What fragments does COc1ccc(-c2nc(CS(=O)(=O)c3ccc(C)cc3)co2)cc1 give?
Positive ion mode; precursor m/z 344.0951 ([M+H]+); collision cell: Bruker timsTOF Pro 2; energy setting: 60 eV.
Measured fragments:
strong (>30%): 90.0468 118.0417 133.0654 134.0626
medium (5-30%): 77.0391 79.0548 89.0392 103.0546 105.0706 117.0579 145.0531 160.0762
weak (<5%): 92.0259 102.0467
